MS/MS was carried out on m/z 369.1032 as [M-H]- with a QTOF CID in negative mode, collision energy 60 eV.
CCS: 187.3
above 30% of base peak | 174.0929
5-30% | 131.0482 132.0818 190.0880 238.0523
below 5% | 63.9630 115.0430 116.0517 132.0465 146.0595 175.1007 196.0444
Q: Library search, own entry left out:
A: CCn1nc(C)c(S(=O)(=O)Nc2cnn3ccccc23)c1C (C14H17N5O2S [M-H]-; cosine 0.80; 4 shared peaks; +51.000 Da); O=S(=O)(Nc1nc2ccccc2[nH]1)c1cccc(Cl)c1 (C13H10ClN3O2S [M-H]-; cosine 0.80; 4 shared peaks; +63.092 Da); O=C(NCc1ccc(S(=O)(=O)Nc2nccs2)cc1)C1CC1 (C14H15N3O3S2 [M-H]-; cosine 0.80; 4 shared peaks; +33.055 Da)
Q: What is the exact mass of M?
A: 370.1100
Q: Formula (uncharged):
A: C18H18N4O3S
Q: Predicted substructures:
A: amide, aniline nitrogen, sulfonamide, benzene ring, pyrazole
Q: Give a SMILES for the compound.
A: CC(=O)N1c2ccc(S(=O)(=O)Nc3cccc4cn[nH]c34)cc2CC1C
